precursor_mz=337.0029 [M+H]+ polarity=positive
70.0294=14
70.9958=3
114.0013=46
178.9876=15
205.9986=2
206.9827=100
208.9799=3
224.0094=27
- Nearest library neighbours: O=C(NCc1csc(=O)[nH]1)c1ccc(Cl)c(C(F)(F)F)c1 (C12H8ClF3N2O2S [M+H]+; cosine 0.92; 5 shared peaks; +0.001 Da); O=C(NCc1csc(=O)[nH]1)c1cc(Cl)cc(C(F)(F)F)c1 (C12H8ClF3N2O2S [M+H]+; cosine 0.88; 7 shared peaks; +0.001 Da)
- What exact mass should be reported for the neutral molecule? 335.9947
- What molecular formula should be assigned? C12H8ClF3N2O2S
- Precursor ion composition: C12H9ClF3N2O2S+
- Structure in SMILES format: O=C(NCc1csc(=O)[nH]1)c1ccc(C(F)(F)F)cc1Cl
- Instrument: Bruker timsTOF Pro 2
- CE: 40 eV
- CCS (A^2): 174.0
